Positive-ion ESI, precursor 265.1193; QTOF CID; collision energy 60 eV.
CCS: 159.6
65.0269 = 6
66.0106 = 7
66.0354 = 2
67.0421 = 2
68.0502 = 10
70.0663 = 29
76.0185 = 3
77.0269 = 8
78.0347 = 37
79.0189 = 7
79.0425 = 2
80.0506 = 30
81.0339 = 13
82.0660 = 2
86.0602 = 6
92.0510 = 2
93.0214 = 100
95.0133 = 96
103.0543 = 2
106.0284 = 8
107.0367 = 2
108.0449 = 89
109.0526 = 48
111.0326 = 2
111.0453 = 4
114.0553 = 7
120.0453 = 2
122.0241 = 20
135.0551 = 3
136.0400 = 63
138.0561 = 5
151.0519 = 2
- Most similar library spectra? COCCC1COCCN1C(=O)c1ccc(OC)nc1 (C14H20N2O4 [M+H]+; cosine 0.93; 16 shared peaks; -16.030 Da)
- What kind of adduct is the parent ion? [M+H]+
- Monoisotopic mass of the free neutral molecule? 264.1110
- Proposed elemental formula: C13H16N2O4
- Key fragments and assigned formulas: 136.0400 C7H6NO2+; 109.0526 C6H7NO+; 108.0449 C6H6NO+; 95.0133 C5H3O2+; 93.0214 C5H3NO+; 80.0506 C5H6N+; 78.0347 C5H4N+; 70.0663 C4H8N+
- Which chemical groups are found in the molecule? carboxylic acid, amide, methoxy, pyridine, pyrrolidine
- Compound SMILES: COc1ccc(C(=O)N2CCCC2CC(=O)O)cn1
